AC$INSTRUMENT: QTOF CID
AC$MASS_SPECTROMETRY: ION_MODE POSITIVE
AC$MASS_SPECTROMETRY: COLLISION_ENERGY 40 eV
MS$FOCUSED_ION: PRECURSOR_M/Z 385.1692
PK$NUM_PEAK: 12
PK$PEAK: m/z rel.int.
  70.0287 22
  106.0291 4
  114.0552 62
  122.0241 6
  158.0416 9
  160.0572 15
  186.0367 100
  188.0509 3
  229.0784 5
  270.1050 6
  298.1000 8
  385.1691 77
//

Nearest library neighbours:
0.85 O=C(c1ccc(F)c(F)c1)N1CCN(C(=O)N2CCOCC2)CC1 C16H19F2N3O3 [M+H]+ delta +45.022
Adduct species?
[M+H]+
Possible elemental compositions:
C20H21F5N2 (-1.5 ppm), C17H22F2N4O4 (+2.6 ppm), C15H19F3N8O (-3.8 ppm), C27H25Cl (-6.7 ppm), C15H30FN2O4PS (-7.5 ppm); 99 CHNOPSFCl formulas within 10 ppm
Formula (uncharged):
C17H22F2N4O4
What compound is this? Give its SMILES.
O=C(c1ccnc(OCC(F)F)c1)N1CCN(C(=O)N2CCOCC2)CC1
